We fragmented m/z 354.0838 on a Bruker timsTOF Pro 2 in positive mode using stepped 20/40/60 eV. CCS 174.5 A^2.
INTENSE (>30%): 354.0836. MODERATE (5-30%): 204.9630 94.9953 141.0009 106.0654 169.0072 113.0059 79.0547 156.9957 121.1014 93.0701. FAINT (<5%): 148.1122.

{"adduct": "[M+H]+", "formula": "C16H19NO4S2", "smiles": "Cc1cc(S(=O)(=O)N2CC3C4C=CC(CC4)C3C2)sc1C(=O)O"}
